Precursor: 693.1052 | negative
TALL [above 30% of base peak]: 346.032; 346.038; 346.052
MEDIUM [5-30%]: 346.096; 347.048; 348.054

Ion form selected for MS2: [2M-H]-. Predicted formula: C17H14ClNO5. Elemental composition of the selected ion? C34H27Cl2N2O10-. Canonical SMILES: O=C(O)CC(NC(=O)c1ccc2c(c1)OCO2)c1cccc(Cl)c1. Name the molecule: 3-[(1,3-dioxaindan-5-yl)formamido]-3-(3-chlorophenyl)propanoic acid. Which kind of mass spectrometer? Bruker timsTOF Pro 2. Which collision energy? 20 eV. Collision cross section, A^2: 253.2.
